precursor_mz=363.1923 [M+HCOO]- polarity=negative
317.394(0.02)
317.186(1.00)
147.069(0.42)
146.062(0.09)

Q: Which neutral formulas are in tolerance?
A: C8H24F2N8O3 (+0.5 ppm), C18H26N2O3 (-0.8 ppm), C15H27FN2O4 (-4.4 ppm), C17H31ClO3 (-6.5 ppm), C16H25F3N2O (+6.9 ppm); 17 CHNOPSFCl formulas within 10 ppm
Q: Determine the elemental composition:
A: C18H26N2O3
Q: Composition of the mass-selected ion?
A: C19H27N2O5-
Q: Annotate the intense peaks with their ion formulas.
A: 317.186 C18H25N2O3-; 147.069 C9H9NO-; 146.062 C9H8NO-
Q: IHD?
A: 7
Q: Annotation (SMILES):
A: C1COCC12CN(Cc1ccc(NC(C)=O)cc1)CC(CC)O2
Q: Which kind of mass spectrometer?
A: Bruker timsTOF Pro 2
Q: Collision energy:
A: 40 eV
Q: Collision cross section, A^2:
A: 266.4
